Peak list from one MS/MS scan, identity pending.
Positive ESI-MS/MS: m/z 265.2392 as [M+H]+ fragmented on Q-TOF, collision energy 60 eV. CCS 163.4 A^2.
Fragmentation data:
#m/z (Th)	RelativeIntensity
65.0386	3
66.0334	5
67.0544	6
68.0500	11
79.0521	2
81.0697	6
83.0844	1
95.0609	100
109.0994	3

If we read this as [M+H]+, the neutral should be 265.2392 - 1.0073 = 264.2319 Da.
Candidates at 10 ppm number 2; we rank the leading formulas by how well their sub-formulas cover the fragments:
C15H28N4 +2.0 ppm, 99%
C12H29FN4O -2.3 ppm, 1%
Given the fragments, C15H28N4 is the most plausible formula (+2.0 ppm; RDBE 4).
Main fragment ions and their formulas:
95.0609 C5H7N2+, loss of C10H22N2
81.0697 C6H9+, loss of C9H20N4
68.0500 C4H6N+, loss of C11H23N3
67.0544 C5H7+, loss of C10H22N4
66.0334 C4H4N+, loss of C11H25N3
Cleavage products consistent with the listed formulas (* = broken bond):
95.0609 *Cc1c[nH]nc1C
81.0697 *CCCCCC*
Taken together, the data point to Cc1n[nH]cc1CNCC1(N(C)C)CCCCCC1 (C15H28N4).
